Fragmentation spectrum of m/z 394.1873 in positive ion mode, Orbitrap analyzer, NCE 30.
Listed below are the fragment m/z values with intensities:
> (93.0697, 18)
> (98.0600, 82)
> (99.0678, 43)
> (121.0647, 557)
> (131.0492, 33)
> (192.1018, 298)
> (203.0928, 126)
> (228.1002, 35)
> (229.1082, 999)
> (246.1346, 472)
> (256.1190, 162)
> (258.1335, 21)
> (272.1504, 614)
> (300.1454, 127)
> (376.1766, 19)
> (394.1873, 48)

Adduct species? [M+H]+. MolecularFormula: C21H23N5O3. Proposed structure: CC(Oc1ccccc1)C(=O)NCCn1nc(-c2cccnc2)n(C2CC2)c1=O.
